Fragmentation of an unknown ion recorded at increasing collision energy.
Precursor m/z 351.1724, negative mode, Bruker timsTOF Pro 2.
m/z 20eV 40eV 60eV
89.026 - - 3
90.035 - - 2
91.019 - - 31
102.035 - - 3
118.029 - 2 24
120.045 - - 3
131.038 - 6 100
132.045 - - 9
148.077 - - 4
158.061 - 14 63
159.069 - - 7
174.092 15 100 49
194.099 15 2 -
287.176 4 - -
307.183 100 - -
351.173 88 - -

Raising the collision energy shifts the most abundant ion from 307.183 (C17H24FN2O2-) to 131.038 (C8H5NO-).
Selected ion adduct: [M-H]-
What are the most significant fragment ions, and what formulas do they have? 307.183 C17H24FN2O2-, 194.099 C11H13FNO-, 174.092 C11H12NO-, 158.061 C10H8NO-, 131.038 C8H5NO-, 118.029 C7H4NO-
Empirical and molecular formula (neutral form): C18H25FN2O4
What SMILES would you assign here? CCC(C)C(NC(=O)c1ccc(NC(=O)CC(C)C)c(F)c1)C(=O)O
Name: (2S,3S)-2-{[3-fluoro-4-(3-methylbutanamido)phenyl]formamido}-3-methylpentanoic acid
